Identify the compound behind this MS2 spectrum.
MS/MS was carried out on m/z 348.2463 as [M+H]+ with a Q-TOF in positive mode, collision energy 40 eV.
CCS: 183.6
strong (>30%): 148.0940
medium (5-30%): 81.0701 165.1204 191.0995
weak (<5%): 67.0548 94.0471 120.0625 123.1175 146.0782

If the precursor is [M+H]+, then M = 348.2463 - 1.0073 = 347.2390 Da.
16 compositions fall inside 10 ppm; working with C17H31F2N3O2 (+1.7 ppm; RDBE 3).
Given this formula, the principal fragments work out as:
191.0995 C8H13F2N2O+, loss of C9H19NO
165.1204 C7H15F2N2+, loss of C10H17NO2
148.0940 C7H12F2N+, loss of C10H20N2O2
123.1175 C9H15+, loss of C8H17F2N3O2
120.0625 C5H8F2N+, loss of C12H24N2O2
81.0701 C6H9+, loss of C11H23F2N3O2
Observed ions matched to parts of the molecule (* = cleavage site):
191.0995 *C(=O)NC1CCN(CC(F)F)CC1
165.1204 *NC1CCN(CC(F)F)CC1
148.0940 *C1CCN(CC(F)F)CC1
123.1175 *CC(*)(C)C1CCCCC1
Formula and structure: C17H31F2N3O2; CC(CO)(NC(=O)NC1CCN(CC(F)F)CC1)C1CCCCC1
